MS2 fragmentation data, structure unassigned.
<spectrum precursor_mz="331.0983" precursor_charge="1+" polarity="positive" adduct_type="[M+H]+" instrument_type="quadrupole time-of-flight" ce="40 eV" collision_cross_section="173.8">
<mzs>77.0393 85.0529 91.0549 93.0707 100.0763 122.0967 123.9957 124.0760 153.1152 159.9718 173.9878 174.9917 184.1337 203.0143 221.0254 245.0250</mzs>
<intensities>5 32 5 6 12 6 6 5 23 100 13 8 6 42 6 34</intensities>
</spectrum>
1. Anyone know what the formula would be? C15H20Cl2N2O2
2. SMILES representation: OC1CCCC1C1COCCN1Cc1ncc(Cl)cc1Cl
